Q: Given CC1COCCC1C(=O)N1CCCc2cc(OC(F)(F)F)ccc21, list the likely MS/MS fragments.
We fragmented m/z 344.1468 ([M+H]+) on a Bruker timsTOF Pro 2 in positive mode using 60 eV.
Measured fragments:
{"peakList": {"103.0550": 17, "116.0506": 13, "122.0410": 14, "130.0663": 36, "131.0728": [23, "C9H9N+"], "133.0458": 16, "140.0504": 25, "150.0362": 27, "190.0483": [59, "C8H7F3NO+"], "201.0417": 26, "202.0480": [24, "C9H7F3NO+"], "214.0480": [13, "C10H7F3NO+"], "216.0276": [100, "C9H5F3NO2+"], "216.0644": 38, "226.0484": [10, "C11H7F3NO+"], "228.0632": [9, "C11H9F3NO+"]}}
